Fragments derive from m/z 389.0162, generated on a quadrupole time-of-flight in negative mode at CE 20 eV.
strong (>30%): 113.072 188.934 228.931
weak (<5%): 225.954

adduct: [M+HCOO]-
formula: C13H14BrFN2O3
fragments: 228.931 C8H3BrFO2-, 113.072 C5H9N2O-
rdbe: 7
smiles: NC(=O)C1CCN(C(=O)COc2ccc(Br)cc2F)C1
